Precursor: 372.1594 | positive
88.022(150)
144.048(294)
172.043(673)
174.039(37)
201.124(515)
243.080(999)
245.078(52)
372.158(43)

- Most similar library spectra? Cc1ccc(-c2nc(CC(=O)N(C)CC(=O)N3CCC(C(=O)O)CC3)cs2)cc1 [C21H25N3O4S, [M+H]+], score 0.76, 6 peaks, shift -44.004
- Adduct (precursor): [M+H]+
- Which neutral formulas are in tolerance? C12H21F4N7S (+1.6 ppm), C16H25N3O5S (+1.7 ppm), C21H25NO3S (-9.1 ppm); 77 CHNOPSFCl formulas within 10 ppm
- Deduce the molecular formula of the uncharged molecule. C16H25N3O5S
- Annotation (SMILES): C1CCC(C(=O)O)CN1C(=O)CN(C)C(=O)C1CSCN1C(=O)CC
- MS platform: Bruker timsTOF Pro 2
- Which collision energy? 20 eV
- Collision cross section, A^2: 183.5
